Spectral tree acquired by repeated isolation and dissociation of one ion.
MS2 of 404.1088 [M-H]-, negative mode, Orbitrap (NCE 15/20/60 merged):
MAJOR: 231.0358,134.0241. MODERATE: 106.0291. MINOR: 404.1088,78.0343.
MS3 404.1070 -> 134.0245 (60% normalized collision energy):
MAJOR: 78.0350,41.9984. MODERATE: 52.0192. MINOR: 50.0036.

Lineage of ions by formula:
C22H18N3O3S- -(C15H14N2OS)-> C7H4NO2-
1. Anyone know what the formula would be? C22H19N3O3S
2. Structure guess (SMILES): o1c(COc2ccc(NC(=O)Cc3cccs3)cc2)nnc1-c1ccccc1C
3. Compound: N-(4-{[5-(2-METHYLPHENYL)-1,3,4-OXADIAZOL-2-YL]METHOXY}PHENYL)-2-(THIOPHEN-2-YL)ACETAMIDE
